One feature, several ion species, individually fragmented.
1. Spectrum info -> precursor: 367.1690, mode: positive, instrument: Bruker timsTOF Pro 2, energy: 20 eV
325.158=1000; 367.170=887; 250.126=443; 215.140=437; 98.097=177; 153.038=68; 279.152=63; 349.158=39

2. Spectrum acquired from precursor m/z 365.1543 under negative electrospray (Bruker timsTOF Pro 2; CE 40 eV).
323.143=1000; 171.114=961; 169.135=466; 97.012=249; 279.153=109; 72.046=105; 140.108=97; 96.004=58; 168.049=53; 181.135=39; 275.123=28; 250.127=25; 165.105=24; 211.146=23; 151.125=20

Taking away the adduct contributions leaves 366.1617 from 367.1690 as [M+H]+, 366.1616 from 365.1543 as [M-H]-.
State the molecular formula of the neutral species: C18H26N2O4S. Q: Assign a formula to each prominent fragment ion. from the [M+H]+ precursor, 325.158 C16H25N2O3S+; 250.126 C14H20NOS+; 215.140 C10H19N2O3+; 153.038 C8H9OS+; 98.097 C6H12N+. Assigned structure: C(CCC(=O)N1CCCC(N(CC(=O)O)C(C)=O)CC1)c1cccs1.
